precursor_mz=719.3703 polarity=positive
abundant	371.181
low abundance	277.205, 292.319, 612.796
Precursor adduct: [2M+Na]+
So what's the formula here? C16H24N6O3
Which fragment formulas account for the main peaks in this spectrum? 371.181 C16H24N6NaO3+
Which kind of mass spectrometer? Bruker timsTOF Pro 2
Energy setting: 40 eV
Collision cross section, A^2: 266.1
